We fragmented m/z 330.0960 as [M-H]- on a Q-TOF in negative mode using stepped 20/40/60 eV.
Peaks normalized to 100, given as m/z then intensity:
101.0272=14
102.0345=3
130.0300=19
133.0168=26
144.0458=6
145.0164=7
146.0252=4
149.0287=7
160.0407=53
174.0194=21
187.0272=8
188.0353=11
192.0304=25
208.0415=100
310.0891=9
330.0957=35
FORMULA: C15H16F3NO4
SMILES: COC(=O)c1ccc(NC(=O)C2CCC2)c(OCC(F)(F)F)c1
NAME: methyl 4-cyclobutaneamido-3-(2,2,2-trifluoroethoxy)benzoate
